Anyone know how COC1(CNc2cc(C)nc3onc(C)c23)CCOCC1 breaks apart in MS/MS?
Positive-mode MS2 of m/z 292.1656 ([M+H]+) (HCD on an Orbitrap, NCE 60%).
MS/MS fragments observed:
mz,intensity,formula
214.0975,100,C12H12N3O+
162.0656,99,C8H8N3O+
135.0548,82,C7H7N2O+
200.0814,77,C11H10N3O+
202.0972,41,C11H12N3O+
67.0538,36,C5H7+
176.0816,36,C9H10N3O+
108.0441,31,C6H6NO+
94.0647,30,C6H8N+
161.0713,26,C9H9N2O+
149.0704,26,C8H9N2O+
120.0441,25,
